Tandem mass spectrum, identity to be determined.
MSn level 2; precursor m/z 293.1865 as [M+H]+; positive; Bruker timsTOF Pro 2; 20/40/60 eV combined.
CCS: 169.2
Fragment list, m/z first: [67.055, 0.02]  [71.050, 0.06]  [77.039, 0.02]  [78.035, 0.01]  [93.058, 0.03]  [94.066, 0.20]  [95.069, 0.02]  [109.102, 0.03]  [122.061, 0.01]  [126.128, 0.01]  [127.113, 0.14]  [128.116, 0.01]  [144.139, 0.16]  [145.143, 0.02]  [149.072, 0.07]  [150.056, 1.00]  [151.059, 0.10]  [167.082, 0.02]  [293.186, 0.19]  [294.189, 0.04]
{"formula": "C16H24N2O3", "smiles": "Cc1cc(C)c(C(=O)NC(C)CCC2CCCO2)c(=O)[nH]1", "name": "4,6-dimethyl-2-oxo-N-[4-(oxolan-2-yl)butan-2-yl]-1,2-dihydropyridine-3-carboxamide"}
